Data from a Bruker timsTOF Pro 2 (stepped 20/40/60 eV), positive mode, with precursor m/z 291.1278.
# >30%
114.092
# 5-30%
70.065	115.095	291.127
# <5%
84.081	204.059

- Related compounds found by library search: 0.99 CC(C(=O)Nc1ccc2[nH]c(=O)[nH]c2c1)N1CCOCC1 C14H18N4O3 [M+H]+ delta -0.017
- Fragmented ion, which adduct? [M+H]+
- Formula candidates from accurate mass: C14H18N4OS (+1.3 ppm), C12H20FN2O3P (+3.3 ppm), C10H18N4O6 (-7.3 ppm), C16H16F2N2O (-8.8 ppm); 29 CHNOPSFCl formulas within 10 ppm
- Which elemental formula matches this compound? C14H18N4OS
- What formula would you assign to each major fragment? 114.092 C6H12NO+; 84.081 C5H10N+; 70.065 C4H8N+
- Sum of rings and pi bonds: 8
- Structure, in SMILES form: c1ccc(-n2cnc(SCCN3CCOCC3)n2)cc1
